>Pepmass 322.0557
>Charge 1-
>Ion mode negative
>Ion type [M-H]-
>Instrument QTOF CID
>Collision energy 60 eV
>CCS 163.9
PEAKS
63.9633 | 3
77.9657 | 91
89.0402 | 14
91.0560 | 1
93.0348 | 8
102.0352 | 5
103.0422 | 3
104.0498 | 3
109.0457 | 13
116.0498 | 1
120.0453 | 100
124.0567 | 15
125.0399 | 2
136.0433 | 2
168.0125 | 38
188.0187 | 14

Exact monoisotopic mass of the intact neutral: 323.0628
What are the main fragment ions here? 168.0125 C7H6NO2S-, 120.0453 C7H6NO-, 77.9657 NO2S-
Give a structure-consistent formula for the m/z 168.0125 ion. C7H6NO2S-
Fragment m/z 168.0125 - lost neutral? C8H7FO2
Molecular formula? C15H14FNO4S
Annotated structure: Cc1cccc(F)c1S(=O)(=O)NCc1cccc(C(=O)O)c1
